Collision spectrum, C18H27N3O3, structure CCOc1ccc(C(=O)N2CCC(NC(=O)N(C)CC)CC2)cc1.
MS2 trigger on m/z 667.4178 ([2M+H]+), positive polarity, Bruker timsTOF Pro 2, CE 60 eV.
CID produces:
149.060 100 C9H9O2+
275.140 25 C15H19N2O3+
121.030 16 C7H5O2+
CCS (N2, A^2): 268.5
